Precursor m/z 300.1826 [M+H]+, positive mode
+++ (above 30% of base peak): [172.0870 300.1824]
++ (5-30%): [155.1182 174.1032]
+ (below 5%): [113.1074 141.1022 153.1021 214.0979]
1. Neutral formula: C16H21N5O
2. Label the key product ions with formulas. 174.1032 C10H12N3+, 172.0870 C10H10N3+, 155.1182 C8H15N2O+
3. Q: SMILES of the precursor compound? CC(=O)N1CCN(CCNc2cnc3ccccc3n2)CC1
4. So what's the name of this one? 1-(4-{2-[(quinoxalin-2-yl)amino]ethyl}piperazin-1-yl)ethan-1-one
5. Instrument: Bruker timsTOF Pro 2
6. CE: 20 eV
7. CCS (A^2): 169.2
